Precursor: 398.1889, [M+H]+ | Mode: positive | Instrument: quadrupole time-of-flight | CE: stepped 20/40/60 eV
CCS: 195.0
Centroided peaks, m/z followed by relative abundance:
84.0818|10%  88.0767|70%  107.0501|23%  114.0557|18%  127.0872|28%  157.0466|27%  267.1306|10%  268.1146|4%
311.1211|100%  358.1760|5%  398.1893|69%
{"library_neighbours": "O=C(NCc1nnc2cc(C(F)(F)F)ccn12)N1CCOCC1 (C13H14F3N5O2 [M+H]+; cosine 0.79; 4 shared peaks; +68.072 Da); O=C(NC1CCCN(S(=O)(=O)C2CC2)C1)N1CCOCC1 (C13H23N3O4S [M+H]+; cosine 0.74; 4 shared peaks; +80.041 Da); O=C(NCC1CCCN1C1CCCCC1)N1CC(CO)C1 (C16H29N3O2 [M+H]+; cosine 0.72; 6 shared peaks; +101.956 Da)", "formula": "C19H25F2N3O4", "fragments": "311.1211 C15H17F2N2O3+; 157.0466 C8H7F2O+; 127.0872 C6H11N2O+; 114.0557 C5H8NO2+; 88.0767 C4H10NO+", "neutral_losses": "C4H9NO (morpholine) to 311.1211", "diagnostic_ions": "84.0818 = tetrahydropyridinium (piperidine type)", "groups": "amide; urea; benzene ring; piperidine; morpholine", "smiles": "O=C(Cc1ccc(OC(F)F)cc1)N1CCC(NC(=O)N2CCOCC2)CC1"}
